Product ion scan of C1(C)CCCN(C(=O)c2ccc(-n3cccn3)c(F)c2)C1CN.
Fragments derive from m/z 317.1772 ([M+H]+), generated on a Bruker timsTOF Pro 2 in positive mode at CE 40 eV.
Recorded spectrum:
MAJOR: 189.047 | MODERATE: 95.086, 112.113, 161.052, 300.152 | MINOR: 134.041, 206.073
